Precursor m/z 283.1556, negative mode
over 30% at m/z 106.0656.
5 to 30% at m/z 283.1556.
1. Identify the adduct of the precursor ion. [M-H]-
2. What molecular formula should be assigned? C16H20N4O
3. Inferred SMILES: CC(C1CC1)n1cc(NC(=O)c2cc[nH]c2C2CC2)cn1
4. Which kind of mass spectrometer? Orbitrap ID-X
5. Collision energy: NCE 30
